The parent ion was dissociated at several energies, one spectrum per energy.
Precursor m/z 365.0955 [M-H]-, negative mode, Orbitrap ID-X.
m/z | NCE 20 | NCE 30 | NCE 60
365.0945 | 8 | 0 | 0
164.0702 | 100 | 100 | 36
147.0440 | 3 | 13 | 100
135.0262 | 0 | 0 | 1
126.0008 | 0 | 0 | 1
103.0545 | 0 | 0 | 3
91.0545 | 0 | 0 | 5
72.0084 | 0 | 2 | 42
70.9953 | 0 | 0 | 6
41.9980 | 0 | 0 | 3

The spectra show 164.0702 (C9H10NO2-) as the strongest signal at low energy, with 147.0440 (C9H7O2-) taking its place at high energy.
fragments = 164.0702 C9H10NO2-, 147.0440 C9H7O2-, 72.0084 C2H2NO2-
formula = C20H18N2O3S
smiles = O=C(Cc1csc(-c2ccccc2)n1)NC(Cc1ccccc1)C(=O)O
